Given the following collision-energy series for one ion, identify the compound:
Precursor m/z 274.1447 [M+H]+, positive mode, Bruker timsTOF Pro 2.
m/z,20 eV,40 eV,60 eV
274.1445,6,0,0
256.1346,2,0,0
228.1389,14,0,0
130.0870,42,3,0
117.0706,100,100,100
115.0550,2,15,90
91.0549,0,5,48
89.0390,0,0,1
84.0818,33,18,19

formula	C16H19NO3
smiles	O=C(NC1(C(=O)O)CCCC1)C1CCc2ccccc21
